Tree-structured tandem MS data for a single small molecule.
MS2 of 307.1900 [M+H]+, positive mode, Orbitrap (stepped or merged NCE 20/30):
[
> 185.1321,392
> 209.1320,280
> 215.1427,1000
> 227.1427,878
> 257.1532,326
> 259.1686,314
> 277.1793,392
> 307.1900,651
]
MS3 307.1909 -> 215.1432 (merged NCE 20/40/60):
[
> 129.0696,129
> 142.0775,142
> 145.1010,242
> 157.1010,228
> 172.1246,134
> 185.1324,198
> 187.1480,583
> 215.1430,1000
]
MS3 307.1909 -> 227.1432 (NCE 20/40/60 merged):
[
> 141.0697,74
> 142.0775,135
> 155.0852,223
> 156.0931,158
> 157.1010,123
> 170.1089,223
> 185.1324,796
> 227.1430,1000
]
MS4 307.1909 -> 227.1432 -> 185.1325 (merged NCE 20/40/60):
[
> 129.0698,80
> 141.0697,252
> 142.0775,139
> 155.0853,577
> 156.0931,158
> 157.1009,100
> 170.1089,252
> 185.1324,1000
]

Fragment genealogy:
C18H27O4+ -(C3H8O3)-> C15H19O+
C18H27O4+ -(C2H8O3)-> C16H19O+ -(C2H2O)-> C14H17+
Formula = C18H26O4
Smiles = COC(=O)CCC1(C)C(C)=CC(=O)C23COCC2CCCC13
